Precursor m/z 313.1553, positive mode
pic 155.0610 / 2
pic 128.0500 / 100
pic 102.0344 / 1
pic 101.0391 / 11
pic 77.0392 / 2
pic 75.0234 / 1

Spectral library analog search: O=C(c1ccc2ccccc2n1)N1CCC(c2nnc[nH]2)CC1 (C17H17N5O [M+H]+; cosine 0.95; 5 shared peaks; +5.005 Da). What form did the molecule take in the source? [M+H]+. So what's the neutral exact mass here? 312.1474. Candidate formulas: C18H20N2O3 (+2.0 ppm), C12H21N6O2P (+5.3 ppm), C9H25N6O2PS (-5.5 ppm), C18H23ClF2 (+7.7 ppm); 37 CHNOPSFCl formulas within 10 ppm. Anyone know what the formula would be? C18H20N2O3. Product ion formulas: 128.0500 C9H6N+. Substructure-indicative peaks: 77.0392 = phenyl. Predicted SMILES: O=C(O)CCC1CCCCN1C(=O)c1nccc2ccccc12. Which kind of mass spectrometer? Bruker timsTOF Pro 2. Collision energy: 60 eV. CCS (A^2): 168.1.
